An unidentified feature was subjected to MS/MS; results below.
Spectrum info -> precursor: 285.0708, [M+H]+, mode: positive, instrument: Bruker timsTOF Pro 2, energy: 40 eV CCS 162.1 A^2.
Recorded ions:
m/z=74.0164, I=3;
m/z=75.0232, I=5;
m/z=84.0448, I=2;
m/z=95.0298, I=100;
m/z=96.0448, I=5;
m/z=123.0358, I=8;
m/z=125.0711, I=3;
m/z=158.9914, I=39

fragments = 158.9914 C6H4FO2S+; 96.0448 C5H6NO+; 95.0298 C6H4F+; 75.0232 C6H3+
formula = C12H13FN2O3S
smiles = Cc1cc(CN(C)S(=O)(=O)c2ccc(F)cc2)on1
